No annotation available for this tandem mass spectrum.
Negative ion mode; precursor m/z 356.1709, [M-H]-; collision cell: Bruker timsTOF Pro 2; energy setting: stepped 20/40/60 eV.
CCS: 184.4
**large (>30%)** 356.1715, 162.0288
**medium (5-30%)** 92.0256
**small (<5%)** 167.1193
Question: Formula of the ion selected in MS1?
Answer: C16H21F3N5O-
Question: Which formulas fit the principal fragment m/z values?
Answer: 162.0288 C5H3F3N3-; 92.0256 C4H2N3-
Question: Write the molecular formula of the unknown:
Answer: C16H22F3N5O
Question: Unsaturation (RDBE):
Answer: 7
Question: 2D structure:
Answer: O=C(NCCNc1nccc(C(F)(F)F)n1)C1CC1C1CCNCC1
Question: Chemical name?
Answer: (1R,2S)-2-(piperidin-4-yl)-N-(2-{[4-(trifluoromethyl)pyrimidin-2-yl]amino}ethyl)cyclopropane-1-carboxamide
